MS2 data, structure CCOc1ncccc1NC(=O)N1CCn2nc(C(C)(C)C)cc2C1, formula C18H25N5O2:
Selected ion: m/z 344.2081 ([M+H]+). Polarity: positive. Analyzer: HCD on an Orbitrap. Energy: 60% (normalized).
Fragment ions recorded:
strong (>30%): 137.1072 [C8H13N2+] 137.0345 [C6H5N2O2+] 57.0698 [C4H9+]
medium (5-30%): 206.1288 [C11H16N3O+] 180.1495 [C10H18N3+] 178.1340 [C10H16N3+] 155.1178 151.1229 [C9H15N2+] 150.0661 [C7H8N3O+] 125.1072 [C7H13N2+] 124.0868 [C6H10N3+] 122.0837 [C7H10N2+] 109.0396 [C5H5N2O+] 107.0603 [C6H7N2+] 95.0603 [C5H7N2+] 81.0446 [C4H5N2+] 56.0494 [C3H6N+]
weak (<5%): 122.0715 [C6H8N3+] 97.0759 [C5H9N2+] 44.0495 [C2H6N+]
